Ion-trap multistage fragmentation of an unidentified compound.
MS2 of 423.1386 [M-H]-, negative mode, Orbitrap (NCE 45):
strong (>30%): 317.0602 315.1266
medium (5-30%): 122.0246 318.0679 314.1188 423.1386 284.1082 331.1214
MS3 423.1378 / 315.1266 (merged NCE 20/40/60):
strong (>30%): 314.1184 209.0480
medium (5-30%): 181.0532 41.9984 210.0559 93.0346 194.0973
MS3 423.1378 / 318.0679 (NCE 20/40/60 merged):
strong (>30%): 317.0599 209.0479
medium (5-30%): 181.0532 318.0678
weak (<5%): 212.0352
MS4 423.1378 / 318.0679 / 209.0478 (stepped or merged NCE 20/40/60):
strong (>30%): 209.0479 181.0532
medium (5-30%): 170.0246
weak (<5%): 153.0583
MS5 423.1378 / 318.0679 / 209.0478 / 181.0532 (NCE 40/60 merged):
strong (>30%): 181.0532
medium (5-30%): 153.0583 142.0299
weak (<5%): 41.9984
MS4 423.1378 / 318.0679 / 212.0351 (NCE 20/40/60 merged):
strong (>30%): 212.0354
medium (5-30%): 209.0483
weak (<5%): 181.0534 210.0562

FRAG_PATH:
C23H23N2O4S-, minus C2H6NO2S gives C21H17NO2-
C23H23N2O4S-, minus C8H9 gives C15H14N2O4S-, minus C2H7NO2S gives C13H7NO2-, minus CO gives C12H7NO-
1. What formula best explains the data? C23H24N2O4S
2. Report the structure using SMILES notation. CN(C)S(=O)(=O)c1ccc(NC(=O)c2ccc(OCCc3ccccc3)cc2)cc1
